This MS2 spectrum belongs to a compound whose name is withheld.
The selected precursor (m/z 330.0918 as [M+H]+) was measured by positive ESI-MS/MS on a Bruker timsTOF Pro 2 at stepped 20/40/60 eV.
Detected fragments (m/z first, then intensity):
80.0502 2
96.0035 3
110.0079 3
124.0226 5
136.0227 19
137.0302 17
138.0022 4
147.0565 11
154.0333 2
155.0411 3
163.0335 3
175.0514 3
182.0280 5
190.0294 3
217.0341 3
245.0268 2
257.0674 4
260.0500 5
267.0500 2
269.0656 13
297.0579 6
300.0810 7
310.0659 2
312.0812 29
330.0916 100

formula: C16H15N3O3S
smiles: COc1ccc(-c2noc(-c3cnc(C4CCCO4)s3)n2)cc1
